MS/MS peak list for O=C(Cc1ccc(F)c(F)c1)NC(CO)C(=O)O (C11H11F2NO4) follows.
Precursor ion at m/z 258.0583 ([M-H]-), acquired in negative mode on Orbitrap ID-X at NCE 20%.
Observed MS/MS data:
**large, above 30% of base peak** 104.0348
**medium, 5-30%** 74.0243 / 228.0473 / 258.0578
**small, below 5%** 127.0360
